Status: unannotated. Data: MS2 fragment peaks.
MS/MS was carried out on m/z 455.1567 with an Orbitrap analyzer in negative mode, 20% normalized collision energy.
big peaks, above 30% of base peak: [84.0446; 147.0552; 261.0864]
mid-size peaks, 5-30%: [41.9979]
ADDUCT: [M+HCOO]-
NEUTRAL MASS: 410.1590
PRECURSOR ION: C22H23N4O7-
FRAGMENTS: 41.9979 CNO-
DIAGNOSTIC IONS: 41.9979 = cyanate
FORMULA: C21H22N4O5
RDBE: 13
CLASS: Amino acids, peptides, and analogues
GROUPS: amide; lactam; urea; benzene ring
SMILES: O=C(CCCNC(=O)N1CC(=O)Nc2ccccc21)NCc1ccc2c(c1)OCO2
